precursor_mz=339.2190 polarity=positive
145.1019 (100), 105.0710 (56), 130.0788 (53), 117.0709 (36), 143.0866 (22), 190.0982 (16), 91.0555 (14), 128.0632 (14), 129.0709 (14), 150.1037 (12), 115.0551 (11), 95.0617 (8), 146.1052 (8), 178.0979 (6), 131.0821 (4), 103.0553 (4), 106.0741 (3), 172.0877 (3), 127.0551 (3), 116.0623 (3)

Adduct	[M+H]+
Neutral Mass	338.2107
Candidate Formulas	C17H27FN4O2 (-0.2 ppm), C18H31N2O2P (-1.7 ppm), C20H26N4O (+3.1 ppm), C10H24F2N10O (+4.3 ppm), C18H36Cl2O (-7.7 ppm); 23 CHNOPSFCl formulas within 10 ppm
Formula	C20H26N4O
Diagnostic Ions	91.0555 = benzyl/tropylium
Groups	lactam; secondary amine; benzene ring; pyrazole
Smiles	Cc1ccccc1C1CC(NC2CCC(=O)NC2c2ccnn2C)C1
Instrument	Bruker timsTOF Pro 2
Collision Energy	40 eV
Ccs	188.0
